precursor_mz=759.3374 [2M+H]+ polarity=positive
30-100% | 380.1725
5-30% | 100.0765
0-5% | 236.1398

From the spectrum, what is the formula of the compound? C20H21N5O3. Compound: N-{4-[2-(morpholin-4-yl)acetamido]phenyl}-1H-indazole-3-carboxamide. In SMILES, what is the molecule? O=C(CN1CCOCC1)Nc1ccc(NC(=O)c2n[nH]c3ccccc23)cc1. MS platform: Bruker timsTOF Pro 2. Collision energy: 20/40/60 eV combined. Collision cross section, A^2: 277.1.
